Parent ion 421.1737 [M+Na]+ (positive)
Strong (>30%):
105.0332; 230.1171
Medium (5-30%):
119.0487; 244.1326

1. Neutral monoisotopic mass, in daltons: 398.1842
2. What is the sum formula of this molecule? C22H26N2O5
3. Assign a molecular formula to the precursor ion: C22H26N2NaO5+
4. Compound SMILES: COCCCn1c(C2CCCCC2)nc2oc3cc(OC)ccc3c(=O)c2c1=O
5. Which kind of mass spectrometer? Orbitrap ID-X
6. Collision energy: NCE 60%
